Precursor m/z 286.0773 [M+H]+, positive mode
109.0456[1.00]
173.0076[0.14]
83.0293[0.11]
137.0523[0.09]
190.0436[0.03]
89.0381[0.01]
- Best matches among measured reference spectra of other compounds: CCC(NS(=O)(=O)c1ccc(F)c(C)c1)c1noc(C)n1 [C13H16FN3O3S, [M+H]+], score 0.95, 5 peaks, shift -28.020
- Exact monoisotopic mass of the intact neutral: 285.0696
- Composition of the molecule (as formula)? C10H12FN5O2S
- List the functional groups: sulfonamide; benzene ring; aryl fluoride
- Annotated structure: O=S(=O)(NCc1nnnn1C)c1ccc(F)c(C)c1
- MS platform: Bruker timsTOF Pro 2
- Energy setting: 40 eV
- CCS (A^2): 162.3
